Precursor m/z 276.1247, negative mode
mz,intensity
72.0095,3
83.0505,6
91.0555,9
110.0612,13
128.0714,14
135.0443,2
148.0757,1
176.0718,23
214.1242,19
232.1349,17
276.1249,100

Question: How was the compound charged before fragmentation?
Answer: [M-H]-
Question: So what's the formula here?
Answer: C15H19NO4
Question: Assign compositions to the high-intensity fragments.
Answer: 232.1349 C14H18NO2-, 214.1242 C14H16NO-, 176.0718 C10H10NO2-
Question: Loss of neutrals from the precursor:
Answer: CO2 (carbon dioxide) to 232.1349
Question: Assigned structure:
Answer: C(CNC(=O)C1CCC(C)O1)c1ccc(C(=O)O)cc1
Question: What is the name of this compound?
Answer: 4-{2-[(5-methyloxolan-2-yl)formamido]ethyl}benzoic acid
Question: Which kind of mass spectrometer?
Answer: Bruker timsTOF Pro 2
Question: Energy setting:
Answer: 20/40/60 eV combined
Question: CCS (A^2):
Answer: 169.7
